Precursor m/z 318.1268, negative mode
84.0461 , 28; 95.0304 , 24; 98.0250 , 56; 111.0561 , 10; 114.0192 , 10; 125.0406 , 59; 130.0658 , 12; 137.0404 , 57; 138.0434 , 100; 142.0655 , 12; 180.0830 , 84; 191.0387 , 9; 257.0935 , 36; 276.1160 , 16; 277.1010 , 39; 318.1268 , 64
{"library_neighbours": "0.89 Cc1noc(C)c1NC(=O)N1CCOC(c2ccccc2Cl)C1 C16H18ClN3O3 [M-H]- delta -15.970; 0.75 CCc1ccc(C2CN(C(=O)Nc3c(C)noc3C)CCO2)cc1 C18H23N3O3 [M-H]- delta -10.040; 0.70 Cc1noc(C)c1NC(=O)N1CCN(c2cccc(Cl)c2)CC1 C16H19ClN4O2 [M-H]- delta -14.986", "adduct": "[M-H]-", "neutral_mass": "319.1332", "formula": "C16H18FN3O3", "smiles": "Cc1noc(C)c1NC(=O)N1CCOC(c2ccccc2F)C1", "instrument": "Bruker timsTOF Pro 2", "collision_energy": "20 eV", "ccs": "177.6"}
